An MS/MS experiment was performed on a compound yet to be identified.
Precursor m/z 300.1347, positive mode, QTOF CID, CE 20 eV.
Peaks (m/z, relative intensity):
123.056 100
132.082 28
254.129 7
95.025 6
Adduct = [M+H]+
Formula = C16H17N3O3
Smiles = CCn1cc(C(=O)N2CCc3ccccc3C2C(=O)O)cn1
Name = 2-(1-ethyl-1H-pyrazole-4-carbonyl)-1,2,3,4-tetrahydroisoquinoline-1-carboxylic acid
